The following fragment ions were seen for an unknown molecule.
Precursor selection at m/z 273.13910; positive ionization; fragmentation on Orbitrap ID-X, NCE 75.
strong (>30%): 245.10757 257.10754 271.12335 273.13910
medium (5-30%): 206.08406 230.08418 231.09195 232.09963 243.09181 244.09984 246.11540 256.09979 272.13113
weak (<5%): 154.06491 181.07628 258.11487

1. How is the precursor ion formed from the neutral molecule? [M+H]+
2. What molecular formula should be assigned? C19H16N2
3. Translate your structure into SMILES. c1ccc2c3ccn4cc5c(cc4c-3nc2c1)CCCC5
4. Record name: Sempervirene
5. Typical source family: Gelsemiaceae
